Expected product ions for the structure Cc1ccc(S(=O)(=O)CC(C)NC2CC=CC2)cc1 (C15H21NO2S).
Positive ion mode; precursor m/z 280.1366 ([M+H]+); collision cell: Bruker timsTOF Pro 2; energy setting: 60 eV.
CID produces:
**large (> 30 %)** 91.055
**medium (5–30 %)** 65.039 / 67.055
**small (≤ 5 %)** 77.039 / 105.071 / 139.022
Ion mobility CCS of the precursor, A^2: 164.9
